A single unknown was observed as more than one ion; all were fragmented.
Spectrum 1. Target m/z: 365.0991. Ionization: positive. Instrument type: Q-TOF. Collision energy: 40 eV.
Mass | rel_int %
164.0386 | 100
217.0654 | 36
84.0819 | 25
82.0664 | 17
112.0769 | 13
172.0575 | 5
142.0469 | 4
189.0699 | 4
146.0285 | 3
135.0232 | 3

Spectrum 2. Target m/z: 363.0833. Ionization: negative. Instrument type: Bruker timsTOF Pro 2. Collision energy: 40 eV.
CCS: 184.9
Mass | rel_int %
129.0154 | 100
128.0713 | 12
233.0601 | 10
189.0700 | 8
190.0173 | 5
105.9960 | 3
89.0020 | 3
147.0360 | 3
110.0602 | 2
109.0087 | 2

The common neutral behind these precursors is 364.0918 from 365.0991 as [M+H]+; 364.0906 from 363.0833 as [M-H]-.
Question: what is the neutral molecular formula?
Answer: C14H18F2N2O5S
Question: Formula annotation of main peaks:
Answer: from the [M+H]+ precursor, 172.0575 C8H8F2NO+; 164.0386 C5H10NO3S+; 112.0769 C6H10NO+; 84.0819 C5H10N+; 82.0664 C5H8N+
Question: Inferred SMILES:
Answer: O=C(O)C1CCN(S(=O)(=O)NCCOc2ccc(F)cc2F)CC1
